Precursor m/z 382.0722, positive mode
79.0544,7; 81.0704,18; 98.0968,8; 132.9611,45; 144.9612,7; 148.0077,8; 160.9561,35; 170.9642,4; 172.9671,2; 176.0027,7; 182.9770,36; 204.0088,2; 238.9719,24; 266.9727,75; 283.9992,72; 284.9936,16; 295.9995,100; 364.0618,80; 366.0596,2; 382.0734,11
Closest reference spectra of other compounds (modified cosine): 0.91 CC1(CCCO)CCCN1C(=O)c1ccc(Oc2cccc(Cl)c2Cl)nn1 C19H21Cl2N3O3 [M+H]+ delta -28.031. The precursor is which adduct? [M+H]+. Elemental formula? C17H17Cl2N3O3. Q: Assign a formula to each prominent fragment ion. 364.0618 C17H16Cl2N3O2+, 295.9995 C12H8Cl2N3O2+, 283.9992 C11H8Cl2N3O2+, 266.9727 C11H5Cl2N2O2+, 160.9561 C6H3Cl2O+, 132.9611 C5H3Cl2+, 98.0968 C6H12N+, 81.0704 C6H9+. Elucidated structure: CC1(O)CCN(C(=O)c2ccc(Oc3cccc(Cl)c3Cl)nn2)CC1. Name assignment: 1-[6-(2,3-dichlorophenoxy)pyridazine-3-carbonyl]-4-methylpiperidin-4-ol. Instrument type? Bruker timsTOF Pro 2. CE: 20/40/60 eV combined. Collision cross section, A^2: 187.4.
